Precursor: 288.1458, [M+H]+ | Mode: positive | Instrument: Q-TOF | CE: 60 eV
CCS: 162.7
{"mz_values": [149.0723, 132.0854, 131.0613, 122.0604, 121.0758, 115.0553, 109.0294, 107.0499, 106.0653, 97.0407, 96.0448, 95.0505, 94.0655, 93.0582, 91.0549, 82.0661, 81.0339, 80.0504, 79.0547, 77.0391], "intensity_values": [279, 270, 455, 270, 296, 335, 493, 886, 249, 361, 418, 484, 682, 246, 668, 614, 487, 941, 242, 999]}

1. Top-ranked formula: C14H17N5O2
2. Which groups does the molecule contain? amide; primary amine; pyrrolidine; furan
3. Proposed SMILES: NC12CCC1CN(C(=O)c1ccc(Cn3ccnn3)o1)C2
